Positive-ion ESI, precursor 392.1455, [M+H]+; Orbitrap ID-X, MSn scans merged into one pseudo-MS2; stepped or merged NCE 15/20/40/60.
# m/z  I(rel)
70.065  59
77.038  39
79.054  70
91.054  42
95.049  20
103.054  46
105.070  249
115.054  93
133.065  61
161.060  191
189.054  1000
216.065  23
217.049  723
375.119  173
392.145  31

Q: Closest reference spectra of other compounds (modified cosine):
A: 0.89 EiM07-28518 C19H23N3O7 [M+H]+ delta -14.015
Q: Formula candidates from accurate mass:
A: C24H19F2NO2 (-0.4 ppm), C18H21N3O7 (+0.7 ppm), C15H25ClF3NO5 (+2.3 ppm), C17H16F3N7O (+3.5 ppm); 58 CHNOPSFCl formulas within 5 ppm
Q: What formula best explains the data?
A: C18H21N3O7
Q: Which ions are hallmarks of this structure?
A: 77.038 = phenyl
Q: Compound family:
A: Carboxylic acids and derivatives / Amino acids, peptides, and analogues
Q: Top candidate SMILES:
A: Cc1c(CC(=O)NC(CCCNC(N)=O)C(=O)O)c(=O)oc2cc(O)ccc12
Q: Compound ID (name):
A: EiM07-20341
